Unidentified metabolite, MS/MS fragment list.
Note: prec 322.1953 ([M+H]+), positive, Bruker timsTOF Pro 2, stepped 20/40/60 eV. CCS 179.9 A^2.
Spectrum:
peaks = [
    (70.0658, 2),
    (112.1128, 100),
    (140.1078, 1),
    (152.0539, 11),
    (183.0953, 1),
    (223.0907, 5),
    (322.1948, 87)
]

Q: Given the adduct [M+H]+, what is the neutral mass? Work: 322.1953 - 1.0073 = 321.1880 Da.
18 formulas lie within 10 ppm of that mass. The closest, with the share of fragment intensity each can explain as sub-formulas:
C17H27N3OS +1.7 ppm, 100%
C14H25F2N3O3 +5.1 ppm, 100%
C19H28ClNO +6.5 ppm, 91%
C10H24FN9S +6.5 ppm, 100%
No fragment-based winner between C17H27N3OS and C14H25F2N3O3; C17H27N3OS is assigned (+1.7 ppm, RDBE 6).
Fragments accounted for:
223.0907 C11H15N2OS+, loss of C6H13N
152.0539 C8H10NS+, loss of C9H18N2O
112.1128 C7H14N+, loss of C10H14N2OS
Fragment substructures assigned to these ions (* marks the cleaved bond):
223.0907 *CC(=O)N(C)Cc1nc2c(s1)CCCC2
152.0539 *Cc1nc2c(s1)CCCC2
112.1128 *CN1CCC(C)CC1
Formula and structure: C17H27N3OS; CC1CCN(CC(=O)N(C)Cc2nc3c(s2)CCCC3)CC1
